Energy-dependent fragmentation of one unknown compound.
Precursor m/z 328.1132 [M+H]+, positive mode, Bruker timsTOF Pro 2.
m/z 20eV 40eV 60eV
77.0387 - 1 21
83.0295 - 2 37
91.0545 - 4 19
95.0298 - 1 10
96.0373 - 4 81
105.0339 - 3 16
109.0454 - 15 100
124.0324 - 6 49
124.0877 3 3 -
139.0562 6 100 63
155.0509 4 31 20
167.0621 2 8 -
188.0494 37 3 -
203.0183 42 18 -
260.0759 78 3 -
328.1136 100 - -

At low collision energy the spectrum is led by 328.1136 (C14H19FN3O3S+); at high energy, 109.0454 (C7H6F+) takes over.
Q: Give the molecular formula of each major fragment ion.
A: 260.0759 C11H15FNO3S+; 203.0183 C8H8FO3S+; 139.0562 C8H8FO+; 109.0454 C7H6F+; 105.0339 C7H5O+; 96.0373 C6H5F+; 91.0545 C7H7+; 77.0387 C6H5+
Q: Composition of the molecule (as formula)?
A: C14H18FN3O3S
Q: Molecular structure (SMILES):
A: c1cc(OC)c(F)c(C)c1S(=O)(=O)N(C)CCn1cccn1
